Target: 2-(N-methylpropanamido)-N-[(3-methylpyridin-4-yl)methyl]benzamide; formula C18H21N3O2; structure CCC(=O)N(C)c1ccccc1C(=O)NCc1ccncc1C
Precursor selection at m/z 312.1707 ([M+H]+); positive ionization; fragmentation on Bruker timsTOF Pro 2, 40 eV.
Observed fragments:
high [> 30 %]: 134.0606 [C8H8NO+]. mid [5–30 %]: 91.0545 [C7H7+] 106.0655 [C7H8N+] 116.0500 [C8H6N+] 122.0844 [C7H10N2+] 190.0869 [C11H12NO2+]. low [≤ 5 %]: 123.0913 [C7H11N2+].
